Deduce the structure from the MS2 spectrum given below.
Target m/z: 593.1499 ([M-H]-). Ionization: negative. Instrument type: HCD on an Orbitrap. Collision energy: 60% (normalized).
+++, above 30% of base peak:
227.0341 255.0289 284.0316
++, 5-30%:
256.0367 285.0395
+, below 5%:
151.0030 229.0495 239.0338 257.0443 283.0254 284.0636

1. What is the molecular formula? C27H30O15
2. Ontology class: Flavonoids / Flavonoid glycosides
3. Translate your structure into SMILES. CC1OC(OC2C(Oc3c(-c4ccc(O)cc4)oc4cc(O)cc(O)c4c3=O)OC(CO)C(O)C2O)C(O)C(O)C1O
4. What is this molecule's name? Kaempferol-3-glucorhamnoside
